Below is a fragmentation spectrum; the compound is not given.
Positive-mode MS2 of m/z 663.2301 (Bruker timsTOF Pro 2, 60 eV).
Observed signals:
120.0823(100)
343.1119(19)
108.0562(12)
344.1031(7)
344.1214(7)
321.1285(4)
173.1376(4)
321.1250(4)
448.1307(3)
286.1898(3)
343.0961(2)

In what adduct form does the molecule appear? [2M+Na]+
What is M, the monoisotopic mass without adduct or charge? 320.1195
Precursor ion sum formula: C32H40N4NaO6S2+
Product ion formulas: 120.0823 C8H10N+
Which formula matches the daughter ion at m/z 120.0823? C8H10N+
Write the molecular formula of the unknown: C16H20N2O3S
List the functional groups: methoxy; sulfonamide; benzene ring; pyridine
Please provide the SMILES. CCC(NS(=O)(=O)c1ccc(OC)cc1C)c1ccccn1
